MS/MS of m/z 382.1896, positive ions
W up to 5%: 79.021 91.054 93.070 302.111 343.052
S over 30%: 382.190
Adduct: [M+Na]+
Neutral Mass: 359.2009
Candidate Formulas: C20H26FN3O2 (-1.5 ppm), C15H29F4N3S (-4.0 ppm), C13H31F2N5S2 (+4.1 ppm); 20 CHNOPSFCl formulas within 5 ppm
Formula: C20H26FN3O2
Smiles: CCCOc1cn(-c2ccc(F)cc2)nc1C(=O)NC1CCCCC1C
Instrument: Orbitrap ID-X
Collision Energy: merged NCE 20/45/60
